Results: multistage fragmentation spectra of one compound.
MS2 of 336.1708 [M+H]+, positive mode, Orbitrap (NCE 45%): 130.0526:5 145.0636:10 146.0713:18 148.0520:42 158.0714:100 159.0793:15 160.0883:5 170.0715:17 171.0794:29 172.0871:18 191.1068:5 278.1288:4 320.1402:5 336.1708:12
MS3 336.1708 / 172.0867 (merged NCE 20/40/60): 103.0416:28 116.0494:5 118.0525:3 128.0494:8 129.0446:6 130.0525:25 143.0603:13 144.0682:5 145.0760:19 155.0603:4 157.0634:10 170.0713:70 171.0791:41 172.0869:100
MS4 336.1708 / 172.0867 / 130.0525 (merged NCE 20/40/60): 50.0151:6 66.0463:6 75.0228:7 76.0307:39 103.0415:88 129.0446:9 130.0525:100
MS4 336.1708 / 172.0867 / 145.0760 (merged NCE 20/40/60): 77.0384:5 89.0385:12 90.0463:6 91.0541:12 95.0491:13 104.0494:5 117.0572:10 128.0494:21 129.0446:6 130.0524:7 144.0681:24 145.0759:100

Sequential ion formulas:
C20H22N3O2+, minus C10H12O2 gives C10H10N3+, minus C2H4N gives C8H6N2+
C20H22N3O2+, minus C10H12O2 gives C10H10N3+, minus CHN gives C9H9N2+
1. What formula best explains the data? C20H21N3O2
2. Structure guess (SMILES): c1cc(OC)c(OC)c(C2CCN(c3ncnc4ccccc34)C2)c1
